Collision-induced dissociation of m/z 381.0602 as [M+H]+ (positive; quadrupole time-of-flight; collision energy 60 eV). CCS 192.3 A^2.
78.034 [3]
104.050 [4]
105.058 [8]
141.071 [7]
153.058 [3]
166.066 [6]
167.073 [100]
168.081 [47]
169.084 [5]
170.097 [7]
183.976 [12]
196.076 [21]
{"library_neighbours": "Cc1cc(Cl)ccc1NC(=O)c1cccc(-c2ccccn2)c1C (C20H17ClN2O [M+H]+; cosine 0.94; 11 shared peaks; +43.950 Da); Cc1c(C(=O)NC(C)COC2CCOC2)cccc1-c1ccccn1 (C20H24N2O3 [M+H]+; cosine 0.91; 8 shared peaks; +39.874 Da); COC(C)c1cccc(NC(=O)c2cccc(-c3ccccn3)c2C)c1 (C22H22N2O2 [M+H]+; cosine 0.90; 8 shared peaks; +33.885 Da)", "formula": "C20H17BrN2O", "fragments": "196.076 C13H10NO+, 183.976 C7H7BrN+, 170.097 C12H12N+, 167.073 C12H9N+, 166.066 C12H8N+, 105.058 C7H7N+, 104.050 C7H6N+", "smiles": "Cc1ccc(NC(=O)c2cccc(-c3ccccn3)c2C)c(Br)c1", "name": "N-(2-bromo-4-methylphenyl)-2-methyl-3-(pyridin-2-yl)benzamide"}
